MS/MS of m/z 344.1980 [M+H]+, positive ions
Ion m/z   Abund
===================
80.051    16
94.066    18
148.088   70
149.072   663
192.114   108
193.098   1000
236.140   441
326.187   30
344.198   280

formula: C19H25N3O3
neutral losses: H2O (water) to 326.187
smiles: O1C(C)Cc2c(C(=O)NCCOc3ccccc3C)nn(C)c2C1C
instrument: Bruker timsTOF Pro 2
collision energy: 20/40/60 eV combined
ccs: 188.2
